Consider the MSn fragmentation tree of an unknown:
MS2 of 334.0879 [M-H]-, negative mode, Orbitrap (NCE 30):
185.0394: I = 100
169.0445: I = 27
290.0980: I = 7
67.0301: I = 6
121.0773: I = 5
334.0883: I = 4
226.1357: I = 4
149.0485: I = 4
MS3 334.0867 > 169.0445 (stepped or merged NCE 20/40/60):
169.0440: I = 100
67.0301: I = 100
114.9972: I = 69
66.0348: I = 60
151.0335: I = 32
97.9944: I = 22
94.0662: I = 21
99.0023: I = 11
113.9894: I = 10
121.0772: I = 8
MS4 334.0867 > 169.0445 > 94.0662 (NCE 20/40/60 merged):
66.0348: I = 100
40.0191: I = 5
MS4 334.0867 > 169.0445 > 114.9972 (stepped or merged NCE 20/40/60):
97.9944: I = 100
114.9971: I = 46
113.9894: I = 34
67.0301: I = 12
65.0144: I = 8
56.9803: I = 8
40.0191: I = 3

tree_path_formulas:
C15H16N3O4S- -(C8H7NO3)-> C7H9N2OS- -(CHNOS)-> C6H8N-
C15H16N3O4S- -(C8H7NO3)-> C7H9N2OS- -(C4H6)-> C3H3N2OS-
Question: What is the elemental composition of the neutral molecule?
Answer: C15H17N3O4S
Question: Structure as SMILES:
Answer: CN(c1ccc(C(=O)O)cc1)S(=O)(=O)c1ccnn1C1CCC1
